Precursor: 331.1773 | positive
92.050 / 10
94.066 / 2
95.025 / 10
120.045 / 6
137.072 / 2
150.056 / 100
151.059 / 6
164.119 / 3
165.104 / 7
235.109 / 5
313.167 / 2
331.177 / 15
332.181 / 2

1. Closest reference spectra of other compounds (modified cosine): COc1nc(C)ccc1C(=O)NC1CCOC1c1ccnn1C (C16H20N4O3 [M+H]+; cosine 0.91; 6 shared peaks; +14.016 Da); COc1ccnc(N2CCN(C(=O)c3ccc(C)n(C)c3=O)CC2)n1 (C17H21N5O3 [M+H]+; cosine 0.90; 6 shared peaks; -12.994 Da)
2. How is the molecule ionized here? [M+H]+
3. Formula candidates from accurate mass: C17H22N4O3 (+2.5 ppm), C16H27ClN2O3 (-3.0 ppm), C14H26N4O3S (-7.7 ppm); 39 CHNOPSFCl formulas within 10 ppm
4. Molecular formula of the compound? C17H22N4O3
5. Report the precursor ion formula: C17H23N4O3+
6. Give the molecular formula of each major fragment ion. 150.056 C8H8NO2+, 95.025 C4H3N2O+, 92.050 C6H6N+
7. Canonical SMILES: CCn1nccc1C1OCCC1NC(=O)c1ccc(C)nc1OC
8. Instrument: Bruker timsTOF Pro 2
9. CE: 20/40/60 eV combined
10. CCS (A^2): 181.8
